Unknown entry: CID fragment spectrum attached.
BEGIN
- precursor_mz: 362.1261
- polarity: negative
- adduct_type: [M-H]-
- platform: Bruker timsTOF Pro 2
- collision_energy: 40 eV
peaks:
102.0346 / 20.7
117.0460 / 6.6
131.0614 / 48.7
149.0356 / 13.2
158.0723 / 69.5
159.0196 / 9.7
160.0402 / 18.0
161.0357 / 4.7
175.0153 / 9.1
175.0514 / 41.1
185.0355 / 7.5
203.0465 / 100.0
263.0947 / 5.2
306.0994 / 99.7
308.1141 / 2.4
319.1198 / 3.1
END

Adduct [M-H]- -> M = 362.1261 + 1.0073 = 363.1334 Da
83 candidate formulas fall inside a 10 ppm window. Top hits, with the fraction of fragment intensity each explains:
C19H17N5O3 +0.7 ppm, 100%
C14H18ClN9O +3.0 ppm, 100%
C13H18N9O2P +3.5 ppm, 100%
Tied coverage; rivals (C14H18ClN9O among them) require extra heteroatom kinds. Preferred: C19H17N5O3, +0.7 ppm, RDBE 14.
Main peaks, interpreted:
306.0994 C16H12N5O2-, loss of C3H4O
203.0465 C10H7N2O3-, loss of C9H9N3
175.0514 C9H7N2O2-, loss of C10H9N3O
160.0402 C9H6NO2-, loss of C10H10N4O
158.0723 C9H8N3-, loss of C10H8N2O3
131.0614 C8H7N2-, loss of C11H9N3O3
102.0346 C7H4N-, loss of C12H12N4O3
Observed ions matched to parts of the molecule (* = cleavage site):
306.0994 *Nc1cc(NC(=O)c2nn(-c3ccccc3)nc2C)ccc1O*
203.0465 *C(=O)Nc1ccc2c(c1)NC(=O)C(C)O2
175.0514 *Nc1ccc2c(c1)NC(=O)C(C)O2
160.0402 *c1ccc2c(c1)NC(=O)C(C)O2
This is 5-methyl-N-(2-methyl-3-oxo-3,4-dihydro-2H-1,4-benzoxazin-6-yl)-2-phenyl-2H-1,2,3-triazole-4-carboxamide (C19H17N5O3): Cc1nn(-c2ccccc2)nc1C(=O)Nc1ccc2c(c1)NC(=O)C(C)O2
